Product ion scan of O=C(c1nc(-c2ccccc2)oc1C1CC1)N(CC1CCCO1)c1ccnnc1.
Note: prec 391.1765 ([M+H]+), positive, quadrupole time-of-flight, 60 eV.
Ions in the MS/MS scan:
**below 5%** 211.087, 144.044, 142.065, 134.071, 127.054, 108.056, 81.034, 78.034
**5-30%** 156.081, 129.070, 128.062, 116.051, 115.055, 105.034, 85.065, 77.039, 67.055
**above 30% of base peak** 184.076, 104.050, 103.054
Ion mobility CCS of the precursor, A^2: 199.6
